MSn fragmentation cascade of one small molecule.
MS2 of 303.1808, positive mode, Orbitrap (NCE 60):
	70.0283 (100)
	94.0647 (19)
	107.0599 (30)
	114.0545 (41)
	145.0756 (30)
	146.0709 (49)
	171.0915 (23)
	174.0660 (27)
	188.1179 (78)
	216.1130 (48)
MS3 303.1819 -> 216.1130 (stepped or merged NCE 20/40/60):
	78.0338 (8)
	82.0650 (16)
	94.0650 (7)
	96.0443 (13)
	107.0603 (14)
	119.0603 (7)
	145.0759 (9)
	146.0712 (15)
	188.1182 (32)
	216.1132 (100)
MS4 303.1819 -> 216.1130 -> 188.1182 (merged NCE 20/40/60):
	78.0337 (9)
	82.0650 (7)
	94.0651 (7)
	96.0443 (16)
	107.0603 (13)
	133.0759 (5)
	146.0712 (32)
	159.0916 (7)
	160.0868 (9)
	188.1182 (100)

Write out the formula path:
C16H23N4O2+ -(C4H9NO)-> C12H14N3O+ -(CO)-> C11H14N3+
{"adduct": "[M+H]+", "formula": "C16H22N4O2", "smiles": "O=C(N1CCOCC1)N1CCC2CN(c3ccccn3)CC21"}
